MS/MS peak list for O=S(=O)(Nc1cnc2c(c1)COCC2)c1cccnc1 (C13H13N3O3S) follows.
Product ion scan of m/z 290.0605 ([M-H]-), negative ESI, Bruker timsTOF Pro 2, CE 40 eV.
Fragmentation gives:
78.034 : 4 C5H4N-; 92.050 : 2 C6H6N-; 94.029 : 3; 117.046 : 3 C7H5N2-; 118.054 : 3 C7H6N2-; 119.062 : 11 C7H7N2-; 141.997 : 21 C5H4NO2S-; 148.064 : 6 C8H8N2O-; 149.072 : 17 C8H9N2O-; 169.078 : 7; 194.073 : 3; 196.088 : 31; 226.098 : 4; 260.050 : 100 C12H10N3O2S-; 290.060 : 22 C13H12N3O3S-
Collision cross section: 164.6
